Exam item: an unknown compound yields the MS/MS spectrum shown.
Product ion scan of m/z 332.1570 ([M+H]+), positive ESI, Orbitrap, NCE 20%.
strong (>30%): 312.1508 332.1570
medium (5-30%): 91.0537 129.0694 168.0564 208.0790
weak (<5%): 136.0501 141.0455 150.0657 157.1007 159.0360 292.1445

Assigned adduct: [M+H]+. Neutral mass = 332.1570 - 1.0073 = 331.1497 Da.
Formula: C18H19F2N3O, +0.3 ppm, RDBE 10 (one of 22 candidates at 5 ppm).
Which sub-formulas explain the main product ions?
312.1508 C18H19FN3O+, loss of hydrogen fluoride (FH)
168.0564 C7H7FN3O+, loss of C11H13F
159.0360 C6H5F2N2O+, loss of C12H15N
157.1007 C12H13+, loss of C6H7F2N3O
136.0501 C6H6N3O+, loss of C12H14F2
129.0694 C10H9+, loss of C8H11F2N3O
91.0537 C7H7+, loss of C11H13F2N3O; benzyl/tropylium
Portions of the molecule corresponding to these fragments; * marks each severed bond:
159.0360 *C(=O)c1cn(C)nc1C(F)F
157.1007 *CC1(C*)CC(c2ccccc2)C1
129.0694 *C1(*)CC(c2ccccc2)C1
91.0537 *C(*)c1ccccc1
The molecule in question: 2-[3-(difluoromethyl)-1-methyl-1H-pyrazole-4-carbonyl]-6-phenyl-2-azaspiro[3.3]heptane (C18H19F2N3O), SMILES Cn1cc(C(=O)N2CC3(CC(c4ccccc4)C3)C2)c(C(F)F)n1.
